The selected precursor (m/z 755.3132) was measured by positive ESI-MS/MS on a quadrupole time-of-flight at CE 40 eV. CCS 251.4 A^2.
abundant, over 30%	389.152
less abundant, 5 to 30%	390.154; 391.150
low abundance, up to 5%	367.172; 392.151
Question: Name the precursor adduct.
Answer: [2M+Na]+
Question: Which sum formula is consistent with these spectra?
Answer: C18H26N2O4S
